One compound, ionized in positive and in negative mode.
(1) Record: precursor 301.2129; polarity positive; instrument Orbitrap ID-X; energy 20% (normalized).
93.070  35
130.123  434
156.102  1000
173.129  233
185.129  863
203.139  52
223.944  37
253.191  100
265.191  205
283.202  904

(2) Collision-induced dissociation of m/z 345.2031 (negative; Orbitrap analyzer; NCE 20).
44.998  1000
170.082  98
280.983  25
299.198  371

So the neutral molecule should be 300.2056 from 301.2129 as [M+H]+; 300.2049 from 345.2031 as [M+HCOO]-.
{"formula": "C15H28N2O4", "fragments": "from the [M+H]+ precursor, 283.202 C15H27N2O3+, 185.129 C9H17N2O2+, 173.129 C8H17N2O2+, 156.102 C8H14NO2+, 130.123 C7H16NO+", "smiles": "CC(C)C1CN(C(=O)NCCC2(O)CCOCC2)CCO1"}
